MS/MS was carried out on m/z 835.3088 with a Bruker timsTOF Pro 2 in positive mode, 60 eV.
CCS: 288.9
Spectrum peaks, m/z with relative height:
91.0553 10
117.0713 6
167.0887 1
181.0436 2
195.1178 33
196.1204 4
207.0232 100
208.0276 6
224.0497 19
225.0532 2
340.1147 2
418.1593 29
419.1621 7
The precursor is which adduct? [2M+H]+
Identify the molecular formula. C24H23N3O2S
Key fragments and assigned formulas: 195.1178 C15H15+; 117.0713 C9H9+
Candidate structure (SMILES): C(NC(=O)c1sc2ncn(C)c(=O)c2c1C)C(C)(c1ccccc1)c1ccccc1
